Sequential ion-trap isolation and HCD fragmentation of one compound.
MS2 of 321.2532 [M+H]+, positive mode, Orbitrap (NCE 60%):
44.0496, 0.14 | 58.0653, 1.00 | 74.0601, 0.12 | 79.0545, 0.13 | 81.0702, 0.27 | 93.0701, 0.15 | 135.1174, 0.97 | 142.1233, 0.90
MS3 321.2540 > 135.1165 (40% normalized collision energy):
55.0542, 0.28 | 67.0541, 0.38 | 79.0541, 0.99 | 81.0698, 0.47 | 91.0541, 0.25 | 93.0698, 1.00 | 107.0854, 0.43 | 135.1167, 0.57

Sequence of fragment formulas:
C19H33N2O2+ -(C9H18N2O2)-> C10H15+
What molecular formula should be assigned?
C19H32N2O2
What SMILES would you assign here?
CN(CC(=O)NC12CC3CC(CC(C3)C1)C2)CC1CCCC1O
